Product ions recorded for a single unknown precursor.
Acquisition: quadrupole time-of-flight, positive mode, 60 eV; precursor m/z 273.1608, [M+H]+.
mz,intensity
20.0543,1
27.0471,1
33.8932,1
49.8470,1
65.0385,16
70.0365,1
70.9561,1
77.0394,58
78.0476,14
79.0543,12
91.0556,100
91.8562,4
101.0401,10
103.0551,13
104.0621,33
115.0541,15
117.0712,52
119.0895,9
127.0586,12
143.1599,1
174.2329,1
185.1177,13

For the [M+H]+ case the neutral comes to 273.1608 - 1.0073 = 272.1535 Da.
formula_candidates=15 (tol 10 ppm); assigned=C16H20N2O2; error=+3.8 ppm; rdbe=8
Breaking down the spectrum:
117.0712 C9H9+, loss of C7H12N2O2
115.0541 C9H7+, loss of C7H14N2O2
104.0621 C8H8+, loss of C8H13N2O2
91.0556 C7H7+, loss of C9H14N2O2; benzyl/tropylium
77.0394 C6H5+, loss of C10H16N2O2; phenyl
Each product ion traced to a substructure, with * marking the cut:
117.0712 *CCc1ccccc1C
104.0621 *Cc1ccccc1C
91.0556 *c1ccccc1C
77.0394 *c1ccccc1*
Confirmed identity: 4-ethyl-N-methyl-N-[2-(2-methylphenyl)ethyl]-1,3-oxazole-5-carboxamide, C16H20N2O2, CCc1ncoc1C(=O)N(C)CCc1ccccc1C
